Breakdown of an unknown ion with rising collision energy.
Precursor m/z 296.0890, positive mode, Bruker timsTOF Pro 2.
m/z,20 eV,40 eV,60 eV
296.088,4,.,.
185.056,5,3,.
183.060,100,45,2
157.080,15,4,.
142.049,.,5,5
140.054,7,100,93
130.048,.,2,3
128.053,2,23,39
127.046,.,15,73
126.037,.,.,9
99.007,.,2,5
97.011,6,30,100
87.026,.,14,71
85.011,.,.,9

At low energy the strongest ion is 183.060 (C8H11N2OS+), but at high energy 97.011 (C5H5S+) outgrows it.
Adduct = [M+H]+
Fragments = 183.060 C8H11N2OS+; 157.080 C7H13N2S+; 140.054 C7H10NS+; 128.053 C6H10NS+; 127.046 C6H9NS+; 97.011 C5H5S+
Formula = C13H17N3OS2
Smiles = Cc1nc(CCNC(=O)NCc2cccs2)sc1C
